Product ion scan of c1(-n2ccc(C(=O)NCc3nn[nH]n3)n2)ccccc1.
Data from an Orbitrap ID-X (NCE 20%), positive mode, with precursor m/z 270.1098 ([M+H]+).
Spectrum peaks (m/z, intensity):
strong (>30%): 189.0656
medium (5-30%): 96.0553 [C4H6N3+] 170.0711 [C10H8N3+] 270.1099 [C12H12N7O+]
weak (<5%): 129.0695 171.0554 [C10H7N2O+] 200.0818 [C11H10N3O+]
